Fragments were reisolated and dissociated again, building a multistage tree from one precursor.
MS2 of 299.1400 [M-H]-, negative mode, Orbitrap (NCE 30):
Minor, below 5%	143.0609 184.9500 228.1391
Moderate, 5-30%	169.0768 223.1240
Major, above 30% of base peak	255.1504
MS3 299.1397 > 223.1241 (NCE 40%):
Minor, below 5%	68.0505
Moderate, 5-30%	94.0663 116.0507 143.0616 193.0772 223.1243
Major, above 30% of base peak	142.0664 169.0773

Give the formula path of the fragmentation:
C17H19N2O3- -(C2H4O3)-> C15H15N2-
Molecular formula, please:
C17H20N2O3
Molecular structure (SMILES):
COC1CCC(C(=O)O)(n2cc(-c3ccccc3)cn2)CC1
